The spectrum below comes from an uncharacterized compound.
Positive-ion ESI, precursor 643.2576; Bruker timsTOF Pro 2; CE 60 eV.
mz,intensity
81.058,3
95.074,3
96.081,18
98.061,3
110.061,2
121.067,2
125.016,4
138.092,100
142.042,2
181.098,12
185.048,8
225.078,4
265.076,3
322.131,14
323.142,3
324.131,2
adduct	[2M+H]+
formula	C16H20ClN3O2
smiles	CCC(NC(=O)NCc1cccc(Cl)c1)c1c(C)noc1C
